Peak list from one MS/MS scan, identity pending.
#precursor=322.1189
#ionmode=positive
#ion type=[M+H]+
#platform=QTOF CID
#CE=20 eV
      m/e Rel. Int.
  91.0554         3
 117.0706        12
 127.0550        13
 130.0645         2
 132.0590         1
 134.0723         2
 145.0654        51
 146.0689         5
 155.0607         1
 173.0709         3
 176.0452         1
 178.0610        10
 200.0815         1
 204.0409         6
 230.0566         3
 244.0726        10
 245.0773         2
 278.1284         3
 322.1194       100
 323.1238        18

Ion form [M+H]+; neutral M computed as 322.1189 - 1.0073 = 321.1116.
53 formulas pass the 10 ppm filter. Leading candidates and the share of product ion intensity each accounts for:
C18H15N3O3 +0.9 ppm, 87%
C15H16FN3O4 -2.7 ppm, 88%
C12H16N7O2P +4.1 ppm, 88%
C11H12FN9O2 +5.7 ppm, 88%
Rather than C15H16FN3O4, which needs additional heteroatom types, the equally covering C18H15N3O3 is selected (+0.9 ppm, RDBE 13).
Main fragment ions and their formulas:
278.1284 C17H16N3O+, loss of CO2
244.0726 C12H10N3O3+, loss of benzene (C6H6)
230.0566 C11H8N3O3+, loss of C7H8
204.0409 C9H6N3O3+, loss of C9H10
178.0610 C8H8N3O2+, loss of C10H8O
145.0654 C10H9O+, loss of C8H7N3O2
127.0550 C10H7+, loss of C8H9N3O3
117.0706 C9H9+, loss of C9H7N3O3
Assigned: N-[4-(5-oxo-4,5-dihydro-1,2,4-oxadiazol-3-yl)phenyl]-2-phenylcyclopropane-1-carboxamide / C18H15N3O3 / O=C(Nc1ccc(-c2noc(=O)[nH]2)cc1)C1CC1c1ccccc1
Stereochemistry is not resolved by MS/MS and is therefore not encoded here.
